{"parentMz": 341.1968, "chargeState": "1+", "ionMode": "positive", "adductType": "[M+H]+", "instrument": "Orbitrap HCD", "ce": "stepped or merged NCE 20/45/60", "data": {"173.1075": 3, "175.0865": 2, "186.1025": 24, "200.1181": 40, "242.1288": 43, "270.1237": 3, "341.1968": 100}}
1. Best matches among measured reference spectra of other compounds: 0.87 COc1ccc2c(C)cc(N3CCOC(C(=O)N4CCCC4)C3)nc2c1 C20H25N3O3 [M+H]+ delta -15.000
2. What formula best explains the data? C19H24N4O2
3. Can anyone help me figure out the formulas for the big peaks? 270.1237 C15H16N3O2+; 242.1288 C14H16N3O+; 200.1181 C12H14N3+; 186.1025 C11H12N3+
4. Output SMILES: Cc1cc(C)c2ccc(N3CCOC(C(=O)N4CCCC4)C3)nc2n1
